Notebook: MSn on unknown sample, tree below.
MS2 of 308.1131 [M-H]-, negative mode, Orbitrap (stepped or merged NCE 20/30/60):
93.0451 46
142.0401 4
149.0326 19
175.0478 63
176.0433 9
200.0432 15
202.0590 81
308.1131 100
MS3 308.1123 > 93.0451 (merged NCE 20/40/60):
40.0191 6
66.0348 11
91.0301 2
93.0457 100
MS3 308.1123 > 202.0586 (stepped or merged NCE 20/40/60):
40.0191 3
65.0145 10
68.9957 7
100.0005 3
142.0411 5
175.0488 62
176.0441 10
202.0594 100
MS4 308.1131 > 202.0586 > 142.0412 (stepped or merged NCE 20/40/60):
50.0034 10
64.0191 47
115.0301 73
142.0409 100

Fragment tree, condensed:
C14H13F3N5- -(C9H8F3N3)-> C5H5N2-
C14H13F3N5- -(C6H6N2)-> C8H7F3N3- -(F3H3)-> C8H4N3-
Question: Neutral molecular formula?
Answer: C14H14F3N5
Question: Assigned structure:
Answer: Cc1nc(NC2CN(c3ccccn3)C2)cc(C(F)(F)F)n1
